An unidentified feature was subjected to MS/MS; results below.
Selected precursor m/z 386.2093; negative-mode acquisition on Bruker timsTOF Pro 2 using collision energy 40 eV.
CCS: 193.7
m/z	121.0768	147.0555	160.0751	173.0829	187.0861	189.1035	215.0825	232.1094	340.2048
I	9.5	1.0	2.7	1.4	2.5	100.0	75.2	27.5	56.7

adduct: [M+HCOO]-
fragments: 340.2048 C20H26N3O2-, 215.0825 C12H11N2O2-, 189.1035 C11H13N2O-
formula: C20H27N3O2
smiles: O=C(NCCC1=CCCCC1)NCc1cccc(NC(=O)C2CC2)c1
name: N-{3-[({[2-(cyclohex-1-en-1-yl)ethyl]carbamoyl}amino)methyl]phenyl}cyclopropanecarboxamide
